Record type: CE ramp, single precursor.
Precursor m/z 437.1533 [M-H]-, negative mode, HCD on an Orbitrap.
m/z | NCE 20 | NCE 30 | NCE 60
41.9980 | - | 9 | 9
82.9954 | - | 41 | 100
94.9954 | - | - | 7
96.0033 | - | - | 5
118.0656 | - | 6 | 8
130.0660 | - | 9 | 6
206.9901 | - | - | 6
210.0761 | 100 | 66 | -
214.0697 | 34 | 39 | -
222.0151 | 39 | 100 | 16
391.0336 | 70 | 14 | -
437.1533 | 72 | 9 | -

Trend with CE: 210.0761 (C10H12NO4-) dominant early, 82.9954 (C4H3S-) dominant late.
Molecular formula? C24H26N2O4S. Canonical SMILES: c1ccc2c(c1)CCN2C(CNC(=O)c1cc(OC)c(OC)c(OC)c1)c1cccs1.
